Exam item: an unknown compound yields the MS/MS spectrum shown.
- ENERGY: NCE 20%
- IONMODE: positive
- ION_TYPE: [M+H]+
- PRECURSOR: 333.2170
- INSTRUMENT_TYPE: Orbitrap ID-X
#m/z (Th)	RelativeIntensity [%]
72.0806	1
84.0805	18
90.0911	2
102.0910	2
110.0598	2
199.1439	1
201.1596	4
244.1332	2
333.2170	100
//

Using [M+H]+, the arithmetic 333.2170 - 1.0073 gives 332.2097 Da for M.
We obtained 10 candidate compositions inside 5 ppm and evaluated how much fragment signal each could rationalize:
C19H28N2O3 -0.8 ppm, 100%
C13H29N6O2P +2.3 ppm, 100%
C12H25FN8O2 +3.8 ppm, 100%
C16H29FN2O4 -4.3 ppm, 95%
Tie-break: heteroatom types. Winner C19H28N2O3 (-0.8 ppm, RDBE 7); runner-up C13H29N6O2P needs more element kinds.
Fragment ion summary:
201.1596 C10H21N2O2+, loss of C9H8O
84.0805 C5H10N+, loss of C14H19NO3; tetrahydropyridinium (piperidine type)
Rough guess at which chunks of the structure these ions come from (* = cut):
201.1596 *C(=O)N1CCC(N(C)CCCO)CC1
84.0805 *C1CCN(*)CC1
In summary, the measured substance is CN(CCCO)C1CCN(C(=O)C2(O)Cc3ccccc3C2)CC1, of composition C19H28N2O3.
